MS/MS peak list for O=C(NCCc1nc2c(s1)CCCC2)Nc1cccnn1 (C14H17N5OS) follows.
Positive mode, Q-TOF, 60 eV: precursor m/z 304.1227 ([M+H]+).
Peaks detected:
67.055 2
77.039 10
79.055 38
80.063 2
85.012 3
96.056 15 C4H6N3+
111.026 2
112.034 2
113.042 10
120.082 3
122.035 99 C5H4N3O+
124.021 2 C6H6NS+
125.030 29 C6H7NS+
126.037 9 C6H8NS+
138.038 72 C7H8NS+
152.053 8 C8H10NS+
153.061 95 C8H11NS+
154.068 82 C8H12NS+
166.069 100 C9H12NS+
209.074 15 C10H13N2OS+
